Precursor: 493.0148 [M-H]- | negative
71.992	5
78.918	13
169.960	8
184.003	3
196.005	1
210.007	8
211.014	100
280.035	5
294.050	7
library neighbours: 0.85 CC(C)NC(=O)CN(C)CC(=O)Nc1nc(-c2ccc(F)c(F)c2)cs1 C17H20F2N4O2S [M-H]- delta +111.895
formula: C20H17BrF2N4O2S
fragments: 169.960 C6H5BrN-, 78.918 Br-
diagnostic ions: 78.918 = bromide
rdbe: 13
smiles: CN(CC(=O)Nc1nc(-c2ccc(F)c(F)c2)cs1)CC(=O)Nc1ccccc1Br
instrument: Bruker timsTOF Pro 2
collision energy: 40 eV
ccs: 198.3
